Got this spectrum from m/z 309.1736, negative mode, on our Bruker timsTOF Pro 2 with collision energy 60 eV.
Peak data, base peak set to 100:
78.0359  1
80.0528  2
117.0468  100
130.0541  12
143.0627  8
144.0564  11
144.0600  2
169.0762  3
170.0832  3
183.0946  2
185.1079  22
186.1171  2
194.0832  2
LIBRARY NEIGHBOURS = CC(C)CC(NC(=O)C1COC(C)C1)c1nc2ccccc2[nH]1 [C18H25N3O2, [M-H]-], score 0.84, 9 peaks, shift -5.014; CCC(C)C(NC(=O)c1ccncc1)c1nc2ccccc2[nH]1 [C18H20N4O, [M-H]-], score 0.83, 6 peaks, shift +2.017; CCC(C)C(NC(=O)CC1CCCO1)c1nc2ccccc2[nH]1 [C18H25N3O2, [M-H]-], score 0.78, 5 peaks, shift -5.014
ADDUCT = [M-H]-
NEUTRAL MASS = 310.1794
FORMULA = C18H22N4O
FRAGMENTS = 144.0564 C8H6N3-, 130.0541 C8H6N2-, 117.0468 C7H5N2-
SMILES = CC(C)CC(NC(=O)c1cccn1C)c1nc2ccccc2[nH]1
